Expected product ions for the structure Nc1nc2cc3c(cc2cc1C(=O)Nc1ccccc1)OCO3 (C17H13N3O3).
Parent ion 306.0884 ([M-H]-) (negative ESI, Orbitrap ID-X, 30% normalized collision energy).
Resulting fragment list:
mz=41.998 int=90 "CNO-", mz=92.050 int=15 "C6H6N-", mz=158.047 int=83 "C9H6N2O-", mz=159.055 int=95 "C9H7N2O-", mz=187.050 int=100 "C10H7N2O2-", mz=213.029 int=32 "C11H5N2O3-", mz=263.081 int=19 "C16H11N2O2-", mz=288.076 int=18 "C17H10N3O2-", mz=306.086 int=78 "C17H12N3O3-"
